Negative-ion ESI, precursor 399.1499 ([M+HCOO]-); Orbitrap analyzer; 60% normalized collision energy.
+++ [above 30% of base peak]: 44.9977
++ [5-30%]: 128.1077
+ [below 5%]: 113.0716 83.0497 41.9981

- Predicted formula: C18H24ClFN2O2
- What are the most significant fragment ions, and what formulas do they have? 128.1077 C7H14NO-, 113.0716 C5H9N2O-
- Any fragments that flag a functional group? 41.9981 = cyanate
- Total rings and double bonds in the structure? 7
- Structure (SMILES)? CN(CC1(O)CCCC1)C(=O)NC1CC(c2ccc(F)c(Cl)c2)C1
